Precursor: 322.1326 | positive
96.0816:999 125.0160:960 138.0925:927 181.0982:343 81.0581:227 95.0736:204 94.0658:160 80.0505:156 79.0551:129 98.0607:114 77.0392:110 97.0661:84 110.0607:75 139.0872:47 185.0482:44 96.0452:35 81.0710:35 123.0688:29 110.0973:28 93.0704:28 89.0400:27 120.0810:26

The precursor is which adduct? [M+H]+
Determine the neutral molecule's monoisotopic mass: 321.1244
Molecular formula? C16H20ClN3O2
Composition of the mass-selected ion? C16H21ClN3O2+
Calculate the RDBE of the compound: 8
Give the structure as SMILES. CCC(NC(=O)NCc1cccc(Cl)c1)c1c(C)noc1C
Identify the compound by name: 1-[(3-chlorophenyl)methyl]-3-[1-(3,5-dimethyl-1,2-oxazol-4-yl)propyl]urea
Which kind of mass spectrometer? Bruker timsTOF Pro 2
CE: 40 eV
Collision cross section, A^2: 169.6
